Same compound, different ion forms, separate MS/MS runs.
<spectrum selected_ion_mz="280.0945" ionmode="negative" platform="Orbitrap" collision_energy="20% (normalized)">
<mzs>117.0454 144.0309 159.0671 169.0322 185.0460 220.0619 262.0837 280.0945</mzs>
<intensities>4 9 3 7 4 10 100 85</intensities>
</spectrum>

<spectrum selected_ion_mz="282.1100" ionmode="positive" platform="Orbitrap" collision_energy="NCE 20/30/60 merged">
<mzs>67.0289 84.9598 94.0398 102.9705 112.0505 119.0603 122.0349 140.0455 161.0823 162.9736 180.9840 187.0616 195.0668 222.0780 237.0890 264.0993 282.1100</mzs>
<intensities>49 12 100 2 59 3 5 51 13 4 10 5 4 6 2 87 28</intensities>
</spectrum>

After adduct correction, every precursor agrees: 281.1018 from 280.0945 as [M-H]-; 281.1027 from 282.1100 as [M+H]+.
Formula	C13H11N7O
Fragments	from the [M-H]- precursor, 262.0837 C13H8N7-, 185.0460 C9H5N4O-, 159.0671 C8H7N4-
Smiles	Nc1nccnc1C(=O)Nc1ccccc1-c1ncn[nH]1
